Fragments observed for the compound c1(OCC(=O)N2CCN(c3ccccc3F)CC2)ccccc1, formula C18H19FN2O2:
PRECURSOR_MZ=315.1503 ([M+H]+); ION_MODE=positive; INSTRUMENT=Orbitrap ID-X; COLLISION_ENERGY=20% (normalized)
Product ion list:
315.1505 100 C18H20FN2O2+
272.1084 25 C16H15FNO2+
181.1137 11 C10H14FN2+
193.1137 11 C11H14FN2+
179.0980 8 C10H12FN2+
204.1023 7 C12H14NO2+
107.0491 5 C7H7O+
137.0635 3 C8H8FN+
138.0714 3 C8H9FN+
178.0885 3
179.0744 3 C10H10FNO+
232.0906 3
70.0650 3 C4H8N+
